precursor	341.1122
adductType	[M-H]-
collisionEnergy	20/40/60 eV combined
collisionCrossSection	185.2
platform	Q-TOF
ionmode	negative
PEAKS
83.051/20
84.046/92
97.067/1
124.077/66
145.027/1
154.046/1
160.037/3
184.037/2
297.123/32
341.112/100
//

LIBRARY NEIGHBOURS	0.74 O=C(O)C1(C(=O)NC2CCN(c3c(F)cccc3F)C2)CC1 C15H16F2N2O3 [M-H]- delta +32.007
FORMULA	C16H17F3N2O3
NEUTRAL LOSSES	CO2 (carbon dioxide) to 297.123
GROUPS	carboxylic acid; amide; aniline nitrogen; benzene ring; pyrrolidine; trifluoromethyl
SMILES	O=C(O)C1(C(=O)NC2CCN(c3ccc(C(F)(F)F)cc3)C2)CC1
